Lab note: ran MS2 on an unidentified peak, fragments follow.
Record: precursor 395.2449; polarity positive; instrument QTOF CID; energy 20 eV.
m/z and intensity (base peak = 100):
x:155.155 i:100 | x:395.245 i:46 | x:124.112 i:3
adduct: [M+H]+
neutral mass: 394.2369
precursor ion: C23H31N4O2+
fragments: 155.155 C9H19N2+
formula: C23H30N4O2
rdbe: 11
groups: tertiary amine; urea; benzene ring; pyridine; pyrrolidine
smiles: CN1CCCC1C1CCCN1C(=O)NCc1ccc(Cn2ccccc2=O)cc1
name: 1'-methyl-N-({4-[(2-oxo-1,2-dihydropyridin-1-yl)methyl]phenyl}methyl)-[2,2'-bipyrrolidine]-1-carboxamide
